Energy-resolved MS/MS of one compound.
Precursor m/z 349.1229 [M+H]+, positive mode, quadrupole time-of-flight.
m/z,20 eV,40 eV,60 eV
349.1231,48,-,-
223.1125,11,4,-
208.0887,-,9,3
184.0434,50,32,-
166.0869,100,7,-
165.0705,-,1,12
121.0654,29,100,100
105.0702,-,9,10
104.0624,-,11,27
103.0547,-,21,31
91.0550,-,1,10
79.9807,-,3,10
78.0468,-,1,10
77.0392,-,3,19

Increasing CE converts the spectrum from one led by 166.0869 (C9H12NO2+) to one led by 121.0654 (C8H9O+).
MS2 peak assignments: 223.1125 C16H15O+, 184.0434 C8H10NO2S+, 166.0869 C9H12NO2+, 121.0654 C8H9O+, 105.0702 C8H9+, 104.0624 C8H8+, 103.0547 C8H7+, 91.0550 C7H7+. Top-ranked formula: C17H20N2O4S. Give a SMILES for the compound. NS(=O)(=O)c1cccc(C(C)NC(=O)Cc2ccc(OC)cc2)c1.
